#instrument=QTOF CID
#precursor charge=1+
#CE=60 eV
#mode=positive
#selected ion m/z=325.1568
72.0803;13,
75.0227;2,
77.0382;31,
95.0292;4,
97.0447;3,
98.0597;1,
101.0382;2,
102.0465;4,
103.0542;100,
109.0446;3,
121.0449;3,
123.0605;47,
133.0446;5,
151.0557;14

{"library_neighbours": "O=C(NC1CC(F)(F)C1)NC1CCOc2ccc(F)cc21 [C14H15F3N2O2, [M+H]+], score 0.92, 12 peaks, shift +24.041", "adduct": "[M+H]+", "neutral_mass": "324.1485", "candidate_formulas": "C16H21FN2O4 (+3.0 ppm), C14H23F3N2OS (+3.7 ppm), C14H18F2N6O (-4.6 ppm), C24H20O (-5.8 ppm), C21H21FO2 (-9.4 ppm); 43 CHNOPSFCl formulas within 10 ppm", "formula": "C16H21FN2O4", "fragments": "151.0557 C9H8FO+, 123.0605 C8H8F+, 103.0542 C8H7+, 77.0382 C6H5+, 72.0803 C4H10N+", "smiles": "COC(=O)C(C)(C)CNC(=O)NC1CCOc2ccc(F)cc21", "name": "methyl 3-{[(6-fluoro-3,4-dihydro-2H-1-benzopyran-4-yl)carbamoyl]amino}-2,2-dimethylpropanoate"}
